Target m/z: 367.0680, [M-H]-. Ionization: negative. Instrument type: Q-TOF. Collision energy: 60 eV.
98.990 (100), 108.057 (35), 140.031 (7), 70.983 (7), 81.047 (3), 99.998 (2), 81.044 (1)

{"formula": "C15H14F2N4O3S", "fragments": "108.057 C5H6N3-, 70.983 C2HNS-", "rdbe": "10", "name": "N-{2-[(4-cyclopropyl-4H-1,2,4-triazol-3-yl)sulfanyl]acetyl}-4-(difluoromethoxy)benzamide", "smiles": "O=C(CSc1nncn1C1CC1)NC(=O)c1ccc(OC(F)F)cc1"}
